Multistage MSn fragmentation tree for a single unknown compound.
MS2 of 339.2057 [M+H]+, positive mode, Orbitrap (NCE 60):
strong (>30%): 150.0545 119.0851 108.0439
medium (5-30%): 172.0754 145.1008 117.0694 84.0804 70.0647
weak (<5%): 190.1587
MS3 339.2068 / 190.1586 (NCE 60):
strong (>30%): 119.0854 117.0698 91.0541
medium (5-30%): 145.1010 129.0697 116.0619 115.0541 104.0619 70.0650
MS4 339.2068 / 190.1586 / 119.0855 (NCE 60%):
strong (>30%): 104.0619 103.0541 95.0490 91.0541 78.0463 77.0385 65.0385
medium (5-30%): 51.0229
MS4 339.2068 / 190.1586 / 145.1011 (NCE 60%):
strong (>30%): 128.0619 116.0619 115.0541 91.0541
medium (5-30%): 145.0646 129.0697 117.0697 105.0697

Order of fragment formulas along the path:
C21H27N2O2+, minus C8H7NO2 gives C13H20N+, minus C4H9N gives C9H11+
C21H27N2O2+, minus C8H7NO2 gives C13H20N+, minus C2H7N gives C11H13+
Deduce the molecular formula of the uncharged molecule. C21H26N2O2
Proposed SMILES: CCc1ccc(C2CCCN(C(=O)CCc3ccc(=O)[nH]c3)C2)cc1
Name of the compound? 5-{3-[3-(4-ethylphenyl)piperidin-1-yl]-3-oxopropyl}-1,2-dihydropyridin-2-one
